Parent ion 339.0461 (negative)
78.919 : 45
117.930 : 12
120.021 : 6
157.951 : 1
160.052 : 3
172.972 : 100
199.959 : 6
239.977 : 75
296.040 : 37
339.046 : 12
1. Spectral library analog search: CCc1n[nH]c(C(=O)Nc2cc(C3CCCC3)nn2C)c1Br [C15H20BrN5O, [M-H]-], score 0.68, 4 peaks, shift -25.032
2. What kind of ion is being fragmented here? [M-H]-
3. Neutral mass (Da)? 340.0535
4. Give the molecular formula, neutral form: C13H17BrN4O2
5. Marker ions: 78.919 = bromide
6. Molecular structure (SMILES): CCc1n[nH]c(C(=O)N2CCCC3C(=O)NCC32)c1Br
7. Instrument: Bruker timsTOF Pro 2
8. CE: 40 eV
9. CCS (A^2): 171.7
